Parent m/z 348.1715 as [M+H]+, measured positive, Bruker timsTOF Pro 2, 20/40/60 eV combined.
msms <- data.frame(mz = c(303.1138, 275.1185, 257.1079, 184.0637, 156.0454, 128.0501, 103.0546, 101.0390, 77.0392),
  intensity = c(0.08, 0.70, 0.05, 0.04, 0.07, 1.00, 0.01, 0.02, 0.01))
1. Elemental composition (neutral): C21H21N3O2
2. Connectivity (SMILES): N(C(=O)c1nccc2ccccc12)C(Cc1ccccc1)C(=O)N(C)C
